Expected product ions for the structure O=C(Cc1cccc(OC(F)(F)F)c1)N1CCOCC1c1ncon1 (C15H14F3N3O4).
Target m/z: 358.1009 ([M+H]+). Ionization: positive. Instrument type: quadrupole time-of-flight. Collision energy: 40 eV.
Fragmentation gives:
Major [> 30 %]:
86.0604 [C4H8NO+], 175.0370 [C8H6F3O+]
Moderate [5–30 %]:
109.0451, 156.0773 [C6H10N3O2+]
